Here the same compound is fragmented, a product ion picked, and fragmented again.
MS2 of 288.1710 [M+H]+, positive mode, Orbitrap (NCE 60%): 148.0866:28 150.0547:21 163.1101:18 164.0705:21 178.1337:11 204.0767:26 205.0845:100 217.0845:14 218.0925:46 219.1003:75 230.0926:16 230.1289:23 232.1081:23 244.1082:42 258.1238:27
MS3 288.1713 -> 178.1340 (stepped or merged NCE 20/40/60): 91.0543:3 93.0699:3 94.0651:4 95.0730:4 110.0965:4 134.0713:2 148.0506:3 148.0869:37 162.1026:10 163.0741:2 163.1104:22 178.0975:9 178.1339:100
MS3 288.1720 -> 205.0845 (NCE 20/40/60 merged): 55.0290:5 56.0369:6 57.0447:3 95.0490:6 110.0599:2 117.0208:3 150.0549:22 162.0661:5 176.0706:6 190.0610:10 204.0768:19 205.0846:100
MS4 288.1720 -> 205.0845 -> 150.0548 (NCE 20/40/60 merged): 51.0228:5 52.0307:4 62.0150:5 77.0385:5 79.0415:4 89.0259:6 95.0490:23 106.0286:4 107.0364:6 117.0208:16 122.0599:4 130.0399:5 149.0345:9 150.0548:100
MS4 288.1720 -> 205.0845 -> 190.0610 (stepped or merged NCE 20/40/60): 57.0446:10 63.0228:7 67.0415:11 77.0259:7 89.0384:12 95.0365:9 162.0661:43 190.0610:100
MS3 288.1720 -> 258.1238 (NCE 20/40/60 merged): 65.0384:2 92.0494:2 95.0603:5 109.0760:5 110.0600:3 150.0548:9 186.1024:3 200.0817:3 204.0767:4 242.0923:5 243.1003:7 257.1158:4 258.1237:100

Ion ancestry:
C16H22N3O2+ -(C6H11)-> C10H11N3O2+ -(CH3)-> C9H8N3O2+
C16H22N3O2+ -(C2H6)-> C14H16N3O2+
{"formula": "C16H21N3O2", "smiles": "n1nc(-c2ccc(OC)cc2OC)n2c1CCCCCC2"}
